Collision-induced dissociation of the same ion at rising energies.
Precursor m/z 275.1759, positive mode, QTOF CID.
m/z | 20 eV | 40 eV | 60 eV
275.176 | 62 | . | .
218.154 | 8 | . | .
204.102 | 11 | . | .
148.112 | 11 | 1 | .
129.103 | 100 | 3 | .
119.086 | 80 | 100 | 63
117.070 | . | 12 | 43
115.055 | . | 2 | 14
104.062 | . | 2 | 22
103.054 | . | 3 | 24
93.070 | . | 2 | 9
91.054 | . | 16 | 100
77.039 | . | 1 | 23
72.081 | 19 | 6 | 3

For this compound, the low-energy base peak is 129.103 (C6H13N2O+) and the high-energy base peak is 91.054 (C7H7+).
Ion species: [M+H]+. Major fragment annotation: 204.102 C12H14NO2+; 148.112 C10H14N+; 129.103 C6H13N2O+; 119.086 C9H11+; 117.070 C9H9+; 115.055 C9H7+; 104.062 C8H8+; 103.054 C8H7+. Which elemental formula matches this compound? C16H22N2O2. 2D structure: Cc1ccccc1C(C)C(=O)N1CC(=O)NCC1(C)C.
